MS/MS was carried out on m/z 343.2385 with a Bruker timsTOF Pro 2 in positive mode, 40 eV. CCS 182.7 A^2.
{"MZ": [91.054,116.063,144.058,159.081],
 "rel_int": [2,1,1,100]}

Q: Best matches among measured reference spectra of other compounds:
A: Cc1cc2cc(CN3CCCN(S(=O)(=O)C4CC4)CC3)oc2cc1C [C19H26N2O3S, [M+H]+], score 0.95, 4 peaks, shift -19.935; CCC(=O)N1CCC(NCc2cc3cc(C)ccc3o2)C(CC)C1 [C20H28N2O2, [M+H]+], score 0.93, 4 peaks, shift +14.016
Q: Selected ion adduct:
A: [M+H]+
Q: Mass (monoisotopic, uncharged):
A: 342.2307
Q: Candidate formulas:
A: C12H32FN6O2P (+1.1 ppm), C21H30N2O2 (+1.4 ppm), C11H28F2N8O2 (+2.6 ppm), C13H31FN4O5 (+9.9 ppm); 22 CHNOPSFCl formulas within 10 ppm
Q: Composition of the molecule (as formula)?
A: C21H30N2O2
Q: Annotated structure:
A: C1OCCC1CN1CCC(NCc2cc3cc(C)c(C)cc3o2)CC1
